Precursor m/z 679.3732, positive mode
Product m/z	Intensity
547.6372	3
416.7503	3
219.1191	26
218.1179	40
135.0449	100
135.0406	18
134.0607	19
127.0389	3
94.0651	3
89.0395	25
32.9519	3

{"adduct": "[2M+H]+", "neutral_mass": "339.1834", "formula": "C21H25NO3", "fragments": "218.1179 C13H16NO2+, 135.0449 C8H7O2+, 134.0607 C8H8NO+, 89.0395 C7H5+", "rdbe": "10", "smiles": "Cc1cccc(C)c1OC1CCN(C(=O)c2cccc(CO)c2)CC1", "instrument": "Bruker timsTOF Pro 2", "collision_energy": "60 eV", "ccs": "273.9"}
